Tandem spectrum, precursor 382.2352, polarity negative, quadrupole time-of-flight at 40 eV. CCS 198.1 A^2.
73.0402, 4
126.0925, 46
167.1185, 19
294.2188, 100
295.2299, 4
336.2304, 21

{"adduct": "[M+HCOO]-", "neutral_mass": "337.2365", "formula": "C18H31N3O3", "neutral_losses": "CH2O2 (formic acid from the adduct) to 336.2304", "smiles": "CC(=O)NCC(=O)NCC1CCC(NC(=O)CC2CCCC2)CC1"}
